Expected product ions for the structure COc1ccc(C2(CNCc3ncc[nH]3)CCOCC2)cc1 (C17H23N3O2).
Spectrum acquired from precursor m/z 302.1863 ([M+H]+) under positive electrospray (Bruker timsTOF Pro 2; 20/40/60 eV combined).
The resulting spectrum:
81.045:63[C4H5N2+] 98.072:48[C4H8N3+] 121.065:100[C8H9O+] 144.057:32 159.081:59[C11H11O+] 187.112:63[C13H15O+] 205.123:35[C13H17O2+] 302.187:55[C17H24N3O2+]
